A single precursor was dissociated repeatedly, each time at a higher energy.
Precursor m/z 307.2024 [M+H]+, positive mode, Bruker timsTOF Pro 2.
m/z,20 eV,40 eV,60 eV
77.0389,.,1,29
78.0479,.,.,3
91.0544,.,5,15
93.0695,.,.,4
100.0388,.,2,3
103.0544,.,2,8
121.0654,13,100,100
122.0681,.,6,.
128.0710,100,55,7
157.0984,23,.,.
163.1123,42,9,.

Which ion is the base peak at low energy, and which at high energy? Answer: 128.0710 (C6H10NO2+) and 121.0654 (C8H9O+), respectively.
Main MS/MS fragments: 163.1123 C11H15O+, 157.0984 C7H13N2O2+, 128.0710 C6H10NO2+, 121.0654 C8H9O+, 91.0544 C7H7+, 77.0389 C6H5+
Which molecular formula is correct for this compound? C17H26N2O3
Connectivity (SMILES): CCCOc1ccc(CNC(=O)N(C)C2CCOC2)c(C)c1
